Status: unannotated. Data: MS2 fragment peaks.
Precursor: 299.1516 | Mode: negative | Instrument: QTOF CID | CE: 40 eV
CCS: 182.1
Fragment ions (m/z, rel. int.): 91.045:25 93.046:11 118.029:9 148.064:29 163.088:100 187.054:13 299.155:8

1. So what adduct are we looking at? [M-H]-
2. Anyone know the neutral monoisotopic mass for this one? 300.1586
3. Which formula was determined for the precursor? C16H19N4O2-
4. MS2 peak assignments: 163.088 C9H11N2O-; 148.064 C8H8N2O-; 118.029 C7H4NO-; 93.046 C5H5N2-
5. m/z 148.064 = C8H8N2O-
6. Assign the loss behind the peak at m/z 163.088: C7H8N2O
7. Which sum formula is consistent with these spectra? C16H20N4O2
8. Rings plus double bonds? 9
9. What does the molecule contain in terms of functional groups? amide, benzene ring, pyrazole
10. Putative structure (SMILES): Cc1nn(C)c(C)c1C(=O)Nc1ccc(C(=O)N(C)C)cc1
